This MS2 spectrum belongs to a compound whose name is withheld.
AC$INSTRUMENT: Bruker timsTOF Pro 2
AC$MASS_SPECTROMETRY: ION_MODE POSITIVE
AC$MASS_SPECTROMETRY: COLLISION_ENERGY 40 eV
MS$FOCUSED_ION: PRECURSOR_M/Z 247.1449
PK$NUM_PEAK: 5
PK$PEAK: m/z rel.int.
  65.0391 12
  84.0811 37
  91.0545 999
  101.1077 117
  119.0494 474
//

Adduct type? [M+H]+. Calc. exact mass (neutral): 246.1368. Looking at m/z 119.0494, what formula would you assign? C8H7O+. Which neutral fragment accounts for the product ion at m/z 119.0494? C6H12N2O. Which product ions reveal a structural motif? 91.0545 = benzyl/tropylium. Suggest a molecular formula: C14H18N2O2. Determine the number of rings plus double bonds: 7. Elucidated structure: CC1CNCCN1C(=O)C1COc2ccccc21.
